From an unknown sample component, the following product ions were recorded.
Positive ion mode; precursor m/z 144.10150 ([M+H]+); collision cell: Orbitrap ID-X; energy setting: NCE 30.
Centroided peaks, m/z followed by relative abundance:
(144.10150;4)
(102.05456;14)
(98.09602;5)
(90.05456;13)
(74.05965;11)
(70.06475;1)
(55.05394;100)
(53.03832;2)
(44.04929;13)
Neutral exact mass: 143.0946. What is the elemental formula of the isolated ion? C7H14NO2+. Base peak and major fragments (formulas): 102.05456 C4H8NO2+; 98.09602 C6H12N+; 90.05456 C3H8NO2+; 74.05965 C3H8NO+; 55.05394 C4H7+; 44.04929 C2H6N+. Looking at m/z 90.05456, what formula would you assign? C3H8NO2+. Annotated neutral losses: CH2O2 (formic acid (or H2O + CO)) to 98.09602. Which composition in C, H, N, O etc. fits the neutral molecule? C7H13NO2. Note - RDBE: 2. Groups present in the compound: carboxylic acid, tertiary amine. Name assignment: 2-[cyclobutyl(methyl)amino]acetic acid. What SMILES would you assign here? CN(CC(=O)O)C1CCC1.
